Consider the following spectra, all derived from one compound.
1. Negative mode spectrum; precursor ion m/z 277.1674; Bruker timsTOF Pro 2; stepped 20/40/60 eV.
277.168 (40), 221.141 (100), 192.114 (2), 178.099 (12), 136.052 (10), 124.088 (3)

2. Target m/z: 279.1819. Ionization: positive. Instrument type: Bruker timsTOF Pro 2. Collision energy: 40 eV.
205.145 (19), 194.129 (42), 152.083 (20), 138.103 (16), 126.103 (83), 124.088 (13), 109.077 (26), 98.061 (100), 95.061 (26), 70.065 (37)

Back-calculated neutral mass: 278.1747 from 277.1674 as [M-H]-, 278.1746 from 279.1819 as [M+H]+.
Chemical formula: C14H22N4O2
Fragment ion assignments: from the [M+H]+ precursor, 194.129 C10H16N3O+, 126.103 C6H12N3+, 98.061 C5H8NO+, 95.061 C5H7N2+, 70.065 C4H8N+
SMILES: C(=O)(CC)N1CCC(C(=O)Nc2cn(C)nc2CC)C1
